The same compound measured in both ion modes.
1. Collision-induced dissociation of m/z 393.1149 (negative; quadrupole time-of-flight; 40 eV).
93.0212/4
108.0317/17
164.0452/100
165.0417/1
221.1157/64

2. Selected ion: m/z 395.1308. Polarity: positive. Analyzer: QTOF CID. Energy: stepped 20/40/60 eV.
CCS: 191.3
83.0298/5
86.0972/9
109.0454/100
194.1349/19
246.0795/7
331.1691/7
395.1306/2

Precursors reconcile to 394.1222 from 393.1149 as [M-H]-, 394.1235 from 395.1308 as [M+H]+.
Give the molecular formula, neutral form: C16H19FN6O3S. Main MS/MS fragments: from the [M+H]+ precursor, 109.0454 C7H6F+, 86.0972 C5H12N+. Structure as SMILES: CC(C)(C)C(NS(=O)(=O)Cc1ccc(F)cc1)c1nc(-c2nnc[nH]2)no1. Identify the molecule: N-{2,2-dimethyl-1-[3-(4H-1,2,4-triazol-3-yl)-1,2,4-oxadiazol-5-yl]propyl}-1-(4-fluorophenyl)methanesulfonamide.
